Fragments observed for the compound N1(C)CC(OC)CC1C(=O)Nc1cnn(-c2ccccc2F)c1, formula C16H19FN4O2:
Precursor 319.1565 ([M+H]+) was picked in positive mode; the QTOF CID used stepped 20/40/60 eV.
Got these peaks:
67.0418	6	C4H5N+
82.0652	90	C5H8N+
114.0918	100	C6H12NO+
319.1571	21	C16H20FN4O2+
